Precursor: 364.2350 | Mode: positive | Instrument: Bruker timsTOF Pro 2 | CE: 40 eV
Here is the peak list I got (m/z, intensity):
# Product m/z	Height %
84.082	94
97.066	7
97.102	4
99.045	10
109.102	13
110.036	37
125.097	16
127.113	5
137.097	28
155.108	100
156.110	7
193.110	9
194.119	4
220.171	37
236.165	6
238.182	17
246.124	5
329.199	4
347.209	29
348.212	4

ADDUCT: [M+H]+
FORMULA: C18H29N5O3
GROUPS: amide; piperidine; imidazole
SMILES: CCCC1CC(C(=O)N2CCC(n3cnc(C(N)=O)c3N)CC2)CCO1
